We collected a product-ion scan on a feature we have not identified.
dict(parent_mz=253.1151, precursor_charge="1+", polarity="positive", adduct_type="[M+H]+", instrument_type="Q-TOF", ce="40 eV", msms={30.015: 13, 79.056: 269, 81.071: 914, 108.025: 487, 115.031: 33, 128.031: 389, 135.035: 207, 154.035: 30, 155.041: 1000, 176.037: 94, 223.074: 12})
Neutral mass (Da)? 252.1074
Deduce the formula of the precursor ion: C13H15F2N2O+
Dominant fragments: 155.041 C7H5F2N2+; 135.035 C7H4FN2+; 128.031 C6H4F2N+; 108.025 C6H3FN+; 81.071 C6H9+
Calculated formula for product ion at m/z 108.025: C6H3FN+
Proposed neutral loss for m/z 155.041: C6H10O
Which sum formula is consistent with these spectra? C13H14F2N2O
What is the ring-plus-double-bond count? 7
What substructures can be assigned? alcohol, aniline nitrogen, nitrile, benzene ring, aryl fluoride
Structure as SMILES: N#Cc1cc(F)c(NC2CCC(O)CC2)c(F)c1
State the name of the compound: 3,5-difluoro-4-{[(1r,4r)-4-hydroxycyclohexyl]amino}benzonitrile
